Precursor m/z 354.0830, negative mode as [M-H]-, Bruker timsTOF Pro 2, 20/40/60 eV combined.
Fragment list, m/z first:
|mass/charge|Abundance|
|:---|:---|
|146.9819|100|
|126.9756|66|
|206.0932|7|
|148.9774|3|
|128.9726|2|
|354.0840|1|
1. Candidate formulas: C15H17NO9 (-0.2 ppm), C8H18Cl2F3N7O (+0.2 ppm), C16H16ClF2N3O2 (+1.0 ppm), C10H21Cl2F2N3O4 (+7.2 ppm), C20H10FN5O (+9.4 ppm); 103 CHNOPSFCl formulas within 10 ppm
2. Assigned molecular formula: C16H16ClF2N3O2
3. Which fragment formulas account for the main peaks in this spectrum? 206.0932 C10H12N3O2-, 146.9819 C6H2ClF2-, 126.9756 C6HClF-
4. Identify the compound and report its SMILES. Fc1cc(Cl)c(F)cc1C(=O)NC1CCC(Cc2nnc(C)o2)C1
5. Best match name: 4-chloro-2,5-difluoro-N-[(1S,3R)-3-[(5-methyl-1,3,4-oxadiazol-2-yl)methyl]cyclopentyl]benzamide
